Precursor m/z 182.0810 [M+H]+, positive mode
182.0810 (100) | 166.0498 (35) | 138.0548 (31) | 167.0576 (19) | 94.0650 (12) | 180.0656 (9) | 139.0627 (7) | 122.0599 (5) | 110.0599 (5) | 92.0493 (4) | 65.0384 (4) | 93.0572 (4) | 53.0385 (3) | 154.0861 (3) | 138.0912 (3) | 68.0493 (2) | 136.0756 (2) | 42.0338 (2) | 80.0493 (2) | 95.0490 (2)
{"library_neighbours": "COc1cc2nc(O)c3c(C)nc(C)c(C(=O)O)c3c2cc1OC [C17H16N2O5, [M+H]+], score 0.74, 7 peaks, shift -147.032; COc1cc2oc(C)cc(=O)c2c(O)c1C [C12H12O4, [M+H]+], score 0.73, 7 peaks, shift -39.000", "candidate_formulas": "C7H13F2NS (+0.3 ppm), C9H11NO3 (-0.9 ppm), C4H12ClN5O (+3.8 ppm)", "formula": "C9H11NO3", "fragments": "167.0576 C8H9NO3+; 166.0498 C8H8NO3+; 139.0627 C7H9NO2+; 138.0548 C7H8NO2+; 94.0650 C6H8N+", "smiles": "C(=O)(O)c1cc(CC)c(=O)n(C)c1", "instrument": "Orbitrap ID-X, MSn scans merged into one pseudo-MS2", "collision_energy": "merged NCE 20/40/45/60"}
